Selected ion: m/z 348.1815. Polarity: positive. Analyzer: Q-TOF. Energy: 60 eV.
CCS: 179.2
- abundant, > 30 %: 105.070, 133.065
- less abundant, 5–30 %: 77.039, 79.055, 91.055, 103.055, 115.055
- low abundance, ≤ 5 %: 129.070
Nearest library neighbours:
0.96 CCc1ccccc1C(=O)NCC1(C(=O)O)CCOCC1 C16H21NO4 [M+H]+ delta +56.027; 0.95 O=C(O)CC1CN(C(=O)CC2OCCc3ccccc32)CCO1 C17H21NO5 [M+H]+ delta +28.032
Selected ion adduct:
[M+H]+
Monoisotopic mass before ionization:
347.1733
Formulas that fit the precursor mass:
C19H25NO5 (+2.7 ppm), C11H28Cl2FN7 (-7.2 ppm), C14H23F2N5O3 (-7.7 ppm), C17H24F3NO3 (+9.8 ppm); 38 CHNOPSFCl formulas within 10 ppm
Which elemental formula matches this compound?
C19H25NO5
Anyone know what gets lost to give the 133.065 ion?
C10H17NO4
Characteristic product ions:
91.055 = benzyl/tropylium, 77.039 = phenyl
Deduced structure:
c1cccc2c1C(CC(=O)N(CCC(=O)O)C1CCOCC1)OCC2
